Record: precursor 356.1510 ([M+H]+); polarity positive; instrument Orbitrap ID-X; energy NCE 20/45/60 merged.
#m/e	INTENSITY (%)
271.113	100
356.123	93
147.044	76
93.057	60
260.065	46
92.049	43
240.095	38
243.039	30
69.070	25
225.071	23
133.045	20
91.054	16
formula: C18H18FN5O2
smiles: COc1ccc(C2CC(c3ccccc3F)N3NN=NC3=N2)cc1OC
